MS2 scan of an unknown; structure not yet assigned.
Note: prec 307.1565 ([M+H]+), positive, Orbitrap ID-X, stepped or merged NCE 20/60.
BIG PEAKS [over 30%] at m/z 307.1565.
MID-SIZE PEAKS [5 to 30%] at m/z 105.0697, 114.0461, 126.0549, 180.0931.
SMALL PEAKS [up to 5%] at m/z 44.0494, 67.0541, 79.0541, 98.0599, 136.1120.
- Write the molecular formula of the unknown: C15H19FN4O2
- Putative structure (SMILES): CN1CC2(CC3CCC(C2)N3c2ncncc2F)OCC1=O
